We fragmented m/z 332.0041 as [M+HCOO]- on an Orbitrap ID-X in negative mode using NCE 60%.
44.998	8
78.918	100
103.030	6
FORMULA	C13H10BrN3
SMILES	N(Cc1cccc(Br)c1)c1ccc(C#N)nc1
NAME	5-[(3-Bromophenyl)methylamino]pyridine-2-carbonitrile
